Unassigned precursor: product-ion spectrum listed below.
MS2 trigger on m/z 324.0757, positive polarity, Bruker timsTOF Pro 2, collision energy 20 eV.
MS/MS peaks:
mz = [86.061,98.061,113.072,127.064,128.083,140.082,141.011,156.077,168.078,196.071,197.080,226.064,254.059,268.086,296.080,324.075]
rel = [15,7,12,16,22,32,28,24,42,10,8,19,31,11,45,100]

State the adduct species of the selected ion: [M+H]+. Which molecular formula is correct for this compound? C14H14ClN3O4. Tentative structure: O=C(COc1ccccc1Cl)N1CCOC(c2ncon2)C1.
